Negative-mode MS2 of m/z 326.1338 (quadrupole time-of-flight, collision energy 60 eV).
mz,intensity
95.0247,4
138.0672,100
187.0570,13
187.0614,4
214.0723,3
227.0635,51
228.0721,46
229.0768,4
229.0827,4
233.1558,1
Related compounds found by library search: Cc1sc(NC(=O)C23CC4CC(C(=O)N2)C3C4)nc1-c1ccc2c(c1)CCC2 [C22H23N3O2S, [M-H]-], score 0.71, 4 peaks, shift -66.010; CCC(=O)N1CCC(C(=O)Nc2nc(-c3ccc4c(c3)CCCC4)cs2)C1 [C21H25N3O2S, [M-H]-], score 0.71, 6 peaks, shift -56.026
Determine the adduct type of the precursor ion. [M-H]-
What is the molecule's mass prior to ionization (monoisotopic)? 327.1405
Empirical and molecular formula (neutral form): C18H21N3OS
If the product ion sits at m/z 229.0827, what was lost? C5H7NO
Resolved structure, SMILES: O=C(Nc1nc(-c2ccc3c(c2)CCCC3)cs1)C1CCNC1
Can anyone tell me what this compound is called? N-[4-(5,6,7,8-tetrahydronaphthalen-2-yl)-1,3-thiazol-2-yl]pyrrolidine-3-carboxamide
